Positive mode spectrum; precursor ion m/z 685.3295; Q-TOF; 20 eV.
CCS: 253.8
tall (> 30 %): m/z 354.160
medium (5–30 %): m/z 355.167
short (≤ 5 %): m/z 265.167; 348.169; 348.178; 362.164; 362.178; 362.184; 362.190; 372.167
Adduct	[2M+Na]+
Neutral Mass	331.1696
Formula	C18H22FN3O2
